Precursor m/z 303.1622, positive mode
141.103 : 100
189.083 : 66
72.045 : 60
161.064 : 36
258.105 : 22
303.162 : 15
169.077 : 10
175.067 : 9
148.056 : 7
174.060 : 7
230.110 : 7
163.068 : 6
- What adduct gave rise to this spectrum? [M+H]+
- So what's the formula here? C16H19FN4O
- SMILES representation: CN(C)C(=O)N1CCN(c2ccnc3c(F)cccc23)CC1
- MS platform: Bruker timsTOF Pro 2
- Energy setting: 40 eV
- CCS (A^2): 167.8
